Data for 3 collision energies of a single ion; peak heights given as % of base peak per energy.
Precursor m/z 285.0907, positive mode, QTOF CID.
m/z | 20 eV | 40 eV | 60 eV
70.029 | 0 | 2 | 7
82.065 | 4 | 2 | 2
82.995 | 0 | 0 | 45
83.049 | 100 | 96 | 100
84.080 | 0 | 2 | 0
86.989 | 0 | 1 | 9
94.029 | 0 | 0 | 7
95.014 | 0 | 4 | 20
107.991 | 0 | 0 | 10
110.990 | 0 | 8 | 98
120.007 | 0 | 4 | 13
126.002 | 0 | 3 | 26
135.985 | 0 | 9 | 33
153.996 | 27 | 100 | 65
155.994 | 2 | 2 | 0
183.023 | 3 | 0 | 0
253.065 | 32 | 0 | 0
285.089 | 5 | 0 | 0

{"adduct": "[M+H]+", "formula": "C12H16N2O4S", "smiles": "COC1(CNC(=O)c2cc(C(N)=O)cs2)CCOC1", "name": "N2-[(3-methoxyoxolan-3-yl)methyl]thiophene-2,4-dicarboxamide"}
